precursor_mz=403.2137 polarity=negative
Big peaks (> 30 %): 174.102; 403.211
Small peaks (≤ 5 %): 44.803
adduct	[M-H]-
neutral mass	404.2212
candidate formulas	C24H28N4O2 (-0.6 ppm), C14H34F2N6OS2 (+1.5 ppm), C17H28N10S (-2.3 ppm), C17H25FN10O (+3.2 ppm), C18H33ClN4O4 (+4.8 ppm); 37 CHNOPSFCl formulas within 5 ppm
formula	C24H28N4O2
smiles	CC(C)CC(C(=O)NCCCc1nc2ccccc2[nH]1)N1Cc2ccccc2C1=O
instrument	Orbitrap ID-X
collision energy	NCE 20
